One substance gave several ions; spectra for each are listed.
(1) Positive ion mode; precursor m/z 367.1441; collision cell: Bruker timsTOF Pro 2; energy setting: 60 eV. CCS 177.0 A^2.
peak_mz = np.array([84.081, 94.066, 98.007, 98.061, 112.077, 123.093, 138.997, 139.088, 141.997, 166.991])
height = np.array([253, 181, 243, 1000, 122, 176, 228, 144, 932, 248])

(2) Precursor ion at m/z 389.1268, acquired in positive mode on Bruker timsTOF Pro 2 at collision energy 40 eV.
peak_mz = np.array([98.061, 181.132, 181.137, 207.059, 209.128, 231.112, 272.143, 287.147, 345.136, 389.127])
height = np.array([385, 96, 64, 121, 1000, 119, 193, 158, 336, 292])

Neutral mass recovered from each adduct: 366.1368 from 367.1441 as [M+H]+, 366.1376 from 389.1268 as [M+Na]+.
Q: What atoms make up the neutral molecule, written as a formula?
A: C16H22N4O4S
Q: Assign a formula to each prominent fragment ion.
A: from the [M+Na]+ precursor, 345.136 C15H22N4NaO2S+; 209.128 C11H17N2O2+; 207.059 C10H11N2OS+; 98.061 C5H8NO+
Q: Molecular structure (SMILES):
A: O=C(O)c1csc(CNC(=O)C2CCCN(C(=O)N3CCCC3)C2)n1
